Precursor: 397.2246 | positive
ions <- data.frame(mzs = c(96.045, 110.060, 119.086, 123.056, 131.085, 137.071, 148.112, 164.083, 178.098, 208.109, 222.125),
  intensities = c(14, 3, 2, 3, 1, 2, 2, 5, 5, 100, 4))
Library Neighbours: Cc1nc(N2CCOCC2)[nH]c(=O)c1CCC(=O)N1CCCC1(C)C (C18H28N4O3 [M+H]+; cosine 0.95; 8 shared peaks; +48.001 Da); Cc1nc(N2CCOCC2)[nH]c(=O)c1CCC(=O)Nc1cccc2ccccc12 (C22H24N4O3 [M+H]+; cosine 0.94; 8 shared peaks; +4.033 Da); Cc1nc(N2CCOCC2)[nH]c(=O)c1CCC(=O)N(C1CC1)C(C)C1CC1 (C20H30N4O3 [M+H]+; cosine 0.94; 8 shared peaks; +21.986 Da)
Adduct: [M+H]+
Formula: C22H28N4O3
Fragments: 222.125 C11H16N3O2+, 208.109 C10H14N3O2+, 178.098 C9H12N3O+, 164.083 C8H10N3O+, 96.045 C5H6NO+
Smiles: Cc1cccc2c1CCN(C(=O)CCc1c(C)nc(N3CCOCC3)[nH]c1=O)C2
Instrument: Bruker timsTOF Pro 2
Collision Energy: 60 eV
Ccs: 206.3
